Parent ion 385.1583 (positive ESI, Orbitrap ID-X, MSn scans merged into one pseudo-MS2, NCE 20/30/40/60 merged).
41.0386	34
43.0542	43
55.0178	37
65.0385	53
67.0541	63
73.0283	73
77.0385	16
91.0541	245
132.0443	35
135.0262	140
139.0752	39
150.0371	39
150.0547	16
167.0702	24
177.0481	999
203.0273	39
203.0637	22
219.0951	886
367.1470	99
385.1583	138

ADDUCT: [M+H]+
NEUTRAL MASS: 384.1508
FORMULA: C21H24N2O3S
FRAGMENTS: 367.1470 C21H23N2O2S+; 219.0951 C12H15N2S+; 177.0481 C9H9N2S+; 91.0541 C7H7+; 73.0283 C3H5O2+
GROUPS: carboxylic acid, amide, benzene ring, thiazole
SMILES: CC(C)c1ccc(-c2csc(NC(=O)C3C4CCC(C4)C3C(=O)O)n2)cc1
